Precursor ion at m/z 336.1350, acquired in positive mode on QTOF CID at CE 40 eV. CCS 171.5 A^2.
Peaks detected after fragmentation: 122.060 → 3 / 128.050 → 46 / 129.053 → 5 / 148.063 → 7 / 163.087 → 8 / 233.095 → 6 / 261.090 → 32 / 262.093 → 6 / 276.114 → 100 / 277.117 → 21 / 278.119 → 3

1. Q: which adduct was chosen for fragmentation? [M+H]+
2. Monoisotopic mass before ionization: 335.1270
3. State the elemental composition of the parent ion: C19H18N3O3+
4. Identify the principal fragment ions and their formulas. 276.114 C17H14N3O+; 163.087 C9H11N2O+; 128.050 C9H6N+
5. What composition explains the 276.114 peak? C17H14N3O+
6. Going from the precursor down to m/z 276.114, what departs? C2H4O2
7. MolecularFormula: C19H17N3O3
8. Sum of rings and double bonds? 13
9. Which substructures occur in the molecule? amide; methoxy; benzene ring; pyridine
10. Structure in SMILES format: COc1ccc(NC(C)=O)c(NC(=O)c2nccc3ccccc23)c1
11. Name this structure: N-(2-acetamido-5-methoxyphenyl)isoquinoline-1-carboxamide
